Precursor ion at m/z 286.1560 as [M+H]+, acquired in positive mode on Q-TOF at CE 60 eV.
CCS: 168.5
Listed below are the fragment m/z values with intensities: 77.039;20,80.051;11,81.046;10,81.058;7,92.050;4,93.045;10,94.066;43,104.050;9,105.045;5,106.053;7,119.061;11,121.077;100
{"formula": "C16H19N3O2", "smiles": "O=C(NCCOc1ccccc1)C1CCCc2[nH]ncc21"}
